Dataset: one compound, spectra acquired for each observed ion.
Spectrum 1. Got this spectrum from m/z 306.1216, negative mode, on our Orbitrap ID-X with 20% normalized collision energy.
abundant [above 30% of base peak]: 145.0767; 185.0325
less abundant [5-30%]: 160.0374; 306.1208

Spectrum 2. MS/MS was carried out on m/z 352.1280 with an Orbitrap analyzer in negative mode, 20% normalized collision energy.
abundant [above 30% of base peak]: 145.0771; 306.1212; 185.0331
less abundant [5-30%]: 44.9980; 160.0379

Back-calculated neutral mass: 307.1289 from 306.1216 as [M-H]-, 307.1298 from 352.1280 as [M+HCOO]-.
{"formula": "C16H16F3N3", "fragments": "from the [M-H]- precursor, 185.0325 C8H4F3N2-; 145.0767 C9H9N2-", "name": "1A-116", "smiles": "Cc1cc(C)cc(NC(N)=Nc2ccccc2C(F)(F)F)c1"}
